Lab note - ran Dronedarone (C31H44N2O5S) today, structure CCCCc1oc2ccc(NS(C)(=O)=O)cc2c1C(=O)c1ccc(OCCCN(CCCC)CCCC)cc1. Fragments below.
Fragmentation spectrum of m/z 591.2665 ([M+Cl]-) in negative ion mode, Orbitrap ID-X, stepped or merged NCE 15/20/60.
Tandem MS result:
dominant (30-100%): 555.2873 [C31H43N2O5S-]; 308.1277; 76.9695; 307.1200; 93.0338. intermediate (5-30%): 306.1119; 356.0586 [C18H14NO5S-]; 320.1276; 63.9618 [O2S-]; 277.0733; 78.9852; 305.1046.
